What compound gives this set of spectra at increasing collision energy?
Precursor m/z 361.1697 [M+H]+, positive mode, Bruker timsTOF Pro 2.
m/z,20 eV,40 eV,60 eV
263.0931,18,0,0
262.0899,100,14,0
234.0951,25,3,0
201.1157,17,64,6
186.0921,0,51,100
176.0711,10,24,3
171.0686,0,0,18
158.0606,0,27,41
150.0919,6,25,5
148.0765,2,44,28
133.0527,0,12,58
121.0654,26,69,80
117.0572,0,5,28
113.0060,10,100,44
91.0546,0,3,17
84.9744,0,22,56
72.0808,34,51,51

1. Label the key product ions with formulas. 186.0921 C12H12NO+, 176.0711 C10H10NO2+, 171.0686 C6H11N4S+, 158.0606 C10H8NO+, 150.0919 C9H12NO+, 148.0765 C9H10NO+, 121.0654 C8H9O+, 117.0572 C8H7N+
2. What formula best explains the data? C18H24N4O2S
3. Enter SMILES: C(NC(=O)c1snnc1CC)C(c1ccc(OC)cc1)N1CCCC1
4. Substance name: 4-ethyl-N-[2-(4-methoxyphenyl)-2-(pyrrolidin-1-yl)ethyl]-1,2,3-thiadiazole-5-carboxamide
